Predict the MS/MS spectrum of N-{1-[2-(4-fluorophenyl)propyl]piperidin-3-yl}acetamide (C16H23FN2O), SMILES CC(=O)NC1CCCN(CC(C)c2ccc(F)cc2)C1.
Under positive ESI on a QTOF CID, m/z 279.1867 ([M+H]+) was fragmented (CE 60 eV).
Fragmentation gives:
{"mz": [109.0452, 83.0297, 84.0814], "intensity": [100, 13, 10]}
